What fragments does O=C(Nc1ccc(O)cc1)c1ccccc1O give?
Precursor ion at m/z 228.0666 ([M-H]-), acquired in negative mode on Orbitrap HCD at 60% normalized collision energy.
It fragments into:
m/z:65.0391 | intensity:0.06 | label:C5H5-
m/z:78.0343 | intensity:0.11 | label:C5H4N-
m/z:93.0340 | intensity:1.00 | label:C6H5O-
m/z:106.0292 | intensity:0.06 | label:C6H4NO-
m/z:107.0371 | intensity:0.57 | label:C6H5NO-
m/z:108.0449 | intensity:0.32 | label:C6H6NO-
m/z:118.0293 | intensity:0.13 | label:C7H4NO-
m/z:134.0242 | intensity:0.13 | label:C7H4NO2-
